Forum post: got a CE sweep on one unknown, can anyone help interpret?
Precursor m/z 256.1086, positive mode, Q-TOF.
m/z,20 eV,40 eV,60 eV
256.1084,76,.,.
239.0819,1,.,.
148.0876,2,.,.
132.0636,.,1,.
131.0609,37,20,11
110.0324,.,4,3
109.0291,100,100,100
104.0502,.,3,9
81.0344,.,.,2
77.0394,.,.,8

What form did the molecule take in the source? [M+H]+. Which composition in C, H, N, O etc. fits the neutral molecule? C14H13N3O2. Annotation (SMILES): Cc1occc1C(=O)NCc1nc2ccccc2[nH]1. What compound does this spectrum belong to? N-[(1H-1,3-benzodiazol-2-yl)methyl]-2-methylfuran-3-carboxamide.
